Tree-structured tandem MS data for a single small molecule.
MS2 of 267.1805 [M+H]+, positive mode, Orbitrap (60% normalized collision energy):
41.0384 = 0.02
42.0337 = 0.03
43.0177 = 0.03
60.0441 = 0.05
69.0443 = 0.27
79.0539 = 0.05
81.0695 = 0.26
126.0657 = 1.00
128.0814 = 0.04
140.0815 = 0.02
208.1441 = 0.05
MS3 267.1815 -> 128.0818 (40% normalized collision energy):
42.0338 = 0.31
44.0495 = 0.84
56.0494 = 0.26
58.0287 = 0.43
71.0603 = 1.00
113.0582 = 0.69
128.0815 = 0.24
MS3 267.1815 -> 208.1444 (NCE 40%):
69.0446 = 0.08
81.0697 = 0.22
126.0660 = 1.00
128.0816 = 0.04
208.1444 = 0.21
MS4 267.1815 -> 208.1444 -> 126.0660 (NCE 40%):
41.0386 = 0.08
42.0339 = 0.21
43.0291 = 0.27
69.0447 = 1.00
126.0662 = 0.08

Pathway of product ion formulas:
C13H23N4O2+ -(C8H13NO)-> C5H10N3O+
C13H23N4O2+ -(C2H5NO)-> C11H18N3O+ -(C6H10)-> C5H8N3O+
FORMULA: C13H22N4O2
SMILES: CC(=O)NC1CCCCC1Cc1nn(C)c(=O)n1C
NAME: rac-N-[(1R,2R)-2-[(1,4-dimethyl-5-oxo-4,5-dihydro-1H-1,2,4-triazol-3-yl)methyl]cyclohexyl]acetamide
